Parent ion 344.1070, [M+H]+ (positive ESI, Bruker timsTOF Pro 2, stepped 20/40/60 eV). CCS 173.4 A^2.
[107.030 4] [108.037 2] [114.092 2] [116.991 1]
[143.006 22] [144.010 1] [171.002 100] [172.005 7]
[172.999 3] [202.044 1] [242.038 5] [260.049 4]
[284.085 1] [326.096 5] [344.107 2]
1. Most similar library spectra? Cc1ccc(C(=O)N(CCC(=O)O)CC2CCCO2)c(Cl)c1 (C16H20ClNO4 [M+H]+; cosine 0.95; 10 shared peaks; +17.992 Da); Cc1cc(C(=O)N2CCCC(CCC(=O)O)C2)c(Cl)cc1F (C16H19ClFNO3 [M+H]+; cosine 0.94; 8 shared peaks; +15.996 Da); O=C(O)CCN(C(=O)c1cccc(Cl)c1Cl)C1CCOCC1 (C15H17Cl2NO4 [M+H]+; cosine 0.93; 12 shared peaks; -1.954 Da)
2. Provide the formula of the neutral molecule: C16H19ClFNO4
3. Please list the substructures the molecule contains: carboxylic acid; amide; benzene ring; aryl fluoride; aryl chloride
4. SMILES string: Cc1cc(C(=O)N(CCC(=O)O)C2CCOCC2)c(Cl)cc1F
